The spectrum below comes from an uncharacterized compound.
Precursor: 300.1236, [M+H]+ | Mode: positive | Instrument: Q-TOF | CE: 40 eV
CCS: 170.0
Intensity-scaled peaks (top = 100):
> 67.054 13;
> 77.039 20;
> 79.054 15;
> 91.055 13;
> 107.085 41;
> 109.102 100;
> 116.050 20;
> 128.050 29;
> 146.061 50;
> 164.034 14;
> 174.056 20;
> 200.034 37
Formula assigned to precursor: C17H18NO4+. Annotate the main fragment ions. 200.034 C11H6NO3+, 174.056 C10H8NO2+, 146.061 C9H8NO+, 128.050 C9H6N+, 116.050 C8H6N+, 109.102 C8H13+, 107.085 C8H11+, 77.039 C6H5+. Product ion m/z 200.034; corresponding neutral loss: C6H12O. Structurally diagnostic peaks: 77.039 = phenyl. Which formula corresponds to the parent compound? C17H17NO4. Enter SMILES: C12C(=O)N(c3ccc(C(=O)O)cc3)C(=O)C1CC(C)=CC2C.
